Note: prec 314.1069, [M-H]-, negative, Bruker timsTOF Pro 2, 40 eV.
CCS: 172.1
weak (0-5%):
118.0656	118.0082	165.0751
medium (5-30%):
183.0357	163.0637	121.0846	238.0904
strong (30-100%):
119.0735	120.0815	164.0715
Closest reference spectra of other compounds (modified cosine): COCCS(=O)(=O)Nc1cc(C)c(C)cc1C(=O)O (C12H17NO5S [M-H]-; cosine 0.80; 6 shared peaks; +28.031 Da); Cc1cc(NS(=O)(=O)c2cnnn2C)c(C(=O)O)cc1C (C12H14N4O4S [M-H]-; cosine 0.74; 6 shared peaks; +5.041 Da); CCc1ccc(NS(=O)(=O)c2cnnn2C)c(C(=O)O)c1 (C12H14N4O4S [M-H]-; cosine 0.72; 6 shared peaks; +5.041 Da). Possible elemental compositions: C14H21NO5S (+0.4 ppm), C8H22N5O4PS (+3.7 ppm), C15H17N5OS (-3.8 ppm), C12H18FN5O2S (-7.5 ppm), C12H24ClFNO3P (-7.8 ppm); 43 CHNOPSFCl formulas within 10 ppm. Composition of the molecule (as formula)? C14H21NO5S. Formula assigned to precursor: C14H20NO5S-. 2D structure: COC(C)(C)CS(=O)(=O)Nc1cc(C)c(C)cc1C(=O)O. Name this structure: 2-(2-methoxy-2-methylpropanesulfonamido)-4,5-dimethylbenzoic acid.
